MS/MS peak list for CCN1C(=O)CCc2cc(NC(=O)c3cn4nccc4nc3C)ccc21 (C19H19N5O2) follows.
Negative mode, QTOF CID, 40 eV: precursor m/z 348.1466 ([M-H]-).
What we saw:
215.082:67 187.051:29 160.065:47 132.057:999 104.051:126 103.043:28 65.015:44
Ion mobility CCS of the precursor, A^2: 191.4
